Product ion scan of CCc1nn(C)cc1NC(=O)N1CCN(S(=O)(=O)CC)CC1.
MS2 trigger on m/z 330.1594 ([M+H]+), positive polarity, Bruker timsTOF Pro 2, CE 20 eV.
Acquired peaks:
86.0842  28 (C4H10N2+), 87.0917  21 (C4H11N2+), 152.0826  999 (C7H10N3O+), 179.0857  758 (C6H15N2O2S+), 181.0824  50, 205.0648  146 (C7H13N2O3S+), 330.1603  967 (C13H24N5O3S+)
